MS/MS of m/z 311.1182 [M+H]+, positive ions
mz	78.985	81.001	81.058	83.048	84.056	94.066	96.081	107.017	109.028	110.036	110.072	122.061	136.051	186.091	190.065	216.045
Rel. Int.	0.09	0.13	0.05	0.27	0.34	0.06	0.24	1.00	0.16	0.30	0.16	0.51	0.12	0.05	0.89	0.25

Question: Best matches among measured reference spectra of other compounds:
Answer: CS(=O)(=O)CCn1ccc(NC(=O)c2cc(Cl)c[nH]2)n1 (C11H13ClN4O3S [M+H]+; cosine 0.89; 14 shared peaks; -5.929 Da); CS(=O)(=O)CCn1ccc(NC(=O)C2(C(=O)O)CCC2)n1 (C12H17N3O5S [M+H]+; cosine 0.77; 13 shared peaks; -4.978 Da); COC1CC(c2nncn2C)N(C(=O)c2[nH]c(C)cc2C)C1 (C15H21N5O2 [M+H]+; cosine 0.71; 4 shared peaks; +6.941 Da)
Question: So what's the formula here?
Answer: C13H18N4O3S
Question: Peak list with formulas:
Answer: 190.065 C6H12N3O2S+, 122.061 C7H8NO+, 110.036 C4H4N3O+, 107.017 C3H7O2S+, 84.056 C3H6N3+
Question: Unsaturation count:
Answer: 7
Question: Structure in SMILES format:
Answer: Cc1cc(C)c(C(=O)Nc2ccn(CCS(C)(=O)=O)n2)[nH]1
Question: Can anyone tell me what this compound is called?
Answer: N-[1-(2-methanesulfonylethyl)-1H-pyrazol-3-yl]-3,5-dimethyl-1H-pyrrole-2-carboxamide
Question: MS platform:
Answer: Bruker timsTOF Pro 2
Question: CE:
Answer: 40 eV
Question: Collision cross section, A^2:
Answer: 171.9
